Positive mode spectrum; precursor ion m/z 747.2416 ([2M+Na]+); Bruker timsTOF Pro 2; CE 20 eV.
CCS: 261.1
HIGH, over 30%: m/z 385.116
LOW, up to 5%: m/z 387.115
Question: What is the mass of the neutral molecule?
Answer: 362.1267
Question: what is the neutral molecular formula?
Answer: C21H18N2O4
Question: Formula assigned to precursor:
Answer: C42H36N4NaO8+
